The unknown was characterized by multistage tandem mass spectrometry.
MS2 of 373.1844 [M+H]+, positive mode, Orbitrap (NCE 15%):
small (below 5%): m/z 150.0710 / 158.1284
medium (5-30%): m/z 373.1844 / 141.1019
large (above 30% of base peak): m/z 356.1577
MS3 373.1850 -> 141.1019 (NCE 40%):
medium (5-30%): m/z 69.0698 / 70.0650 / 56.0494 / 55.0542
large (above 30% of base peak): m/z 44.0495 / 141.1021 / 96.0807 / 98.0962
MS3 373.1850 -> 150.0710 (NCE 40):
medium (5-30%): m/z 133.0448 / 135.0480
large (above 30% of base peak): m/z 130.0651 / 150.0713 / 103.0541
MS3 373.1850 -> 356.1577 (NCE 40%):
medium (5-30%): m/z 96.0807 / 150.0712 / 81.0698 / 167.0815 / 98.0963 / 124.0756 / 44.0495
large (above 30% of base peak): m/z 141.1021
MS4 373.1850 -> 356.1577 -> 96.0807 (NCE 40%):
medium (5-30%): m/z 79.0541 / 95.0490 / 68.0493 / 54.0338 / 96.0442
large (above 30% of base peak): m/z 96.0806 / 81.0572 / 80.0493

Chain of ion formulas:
C17H24F3N4O2+ -(C10H11F3N2O)-> C7H13N2O+
C17H24F3N4O2+ -(C8H15F2N3O2)-> C9H9FN+
C17H24F3N4O2+ -(H3N)-> C17H21F3N3O2+ -(C11H11F3N2O2)-> C6H10N+
Which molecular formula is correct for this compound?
C17H23F3N4O2
Which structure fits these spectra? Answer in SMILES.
NC(=O)NCC1CCCN(C(=O)NCCc2ccccc2C(F)(F)F)C1
